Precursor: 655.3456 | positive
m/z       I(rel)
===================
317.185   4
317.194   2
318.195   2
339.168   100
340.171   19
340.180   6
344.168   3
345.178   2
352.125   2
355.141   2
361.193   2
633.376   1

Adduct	[2M+Na]+
Formula	C18H24N2O3
Instrument	Bruker timsTOF Pro 2
Collision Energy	20 eV
Ccs	244.9
